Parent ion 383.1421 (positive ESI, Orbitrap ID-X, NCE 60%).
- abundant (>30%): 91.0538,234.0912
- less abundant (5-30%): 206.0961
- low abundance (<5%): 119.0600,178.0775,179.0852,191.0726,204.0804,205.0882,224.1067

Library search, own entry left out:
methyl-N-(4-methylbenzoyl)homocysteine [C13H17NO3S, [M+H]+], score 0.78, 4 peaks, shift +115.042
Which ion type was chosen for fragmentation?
[M+H]+
What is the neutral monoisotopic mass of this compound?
382.1351
What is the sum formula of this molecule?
C21H22N2O3S
Structure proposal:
CSCCC(NC(=O)c1ccc2ccn(Cc3ccccc3)c2c1)C(=O)O
